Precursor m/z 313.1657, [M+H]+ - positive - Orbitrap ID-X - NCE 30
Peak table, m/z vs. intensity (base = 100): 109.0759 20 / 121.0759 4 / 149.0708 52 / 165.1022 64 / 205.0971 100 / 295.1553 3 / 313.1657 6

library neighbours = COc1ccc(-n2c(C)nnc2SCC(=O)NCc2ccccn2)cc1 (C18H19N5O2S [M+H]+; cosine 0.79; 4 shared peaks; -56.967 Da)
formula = C17H20N4O2
fragments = 205.0971 C11H13N2O2+; 165.1022 C9H13N2O+; 149.0708 C8H9N2O+
smiles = COc1cnc2c(c1)CCCN2C(=O)C1CC1c1ccnn1C
